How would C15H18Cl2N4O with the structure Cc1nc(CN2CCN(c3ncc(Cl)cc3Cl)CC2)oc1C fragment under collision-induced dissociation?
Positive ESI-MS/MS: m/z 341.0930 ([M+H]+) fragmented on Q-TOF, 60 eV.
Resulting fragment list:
large (above 30% of base peak): 82.0656 [C5H8N+] 98.0841 [C5H10N2+] 109.0399 [C5H5N2O+] 110.0606 [C6H8NO+] 145.9566 [C5H2Cl2N+] 186.9832 [C7H5Cl2N2+] 188.9989 [C7H7Cl2N2+] 213.9941 [C8H6Cl2N3+] 215.0144 [C9H9Cl2N2+] | medium (5-30%): 69.0337 153.0223 [C7H6ClN2+] 172.9672 [C6H3Cl2N2+]
Collision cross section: 181.3
